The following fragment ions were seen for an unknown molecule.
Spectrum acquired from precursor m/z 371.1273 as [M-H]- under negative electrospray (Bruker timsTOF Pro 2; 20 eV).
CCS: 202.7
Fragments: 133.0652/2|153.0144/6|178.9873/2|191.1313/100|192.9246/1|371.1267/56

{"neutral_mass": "372.1353", "formula": "C19H21ClN4O2", "smiles": "CN1CCN(c2ccc(NC(=O)C3Cc4cc(Cl)ccc4O3)cn2)CC1"}
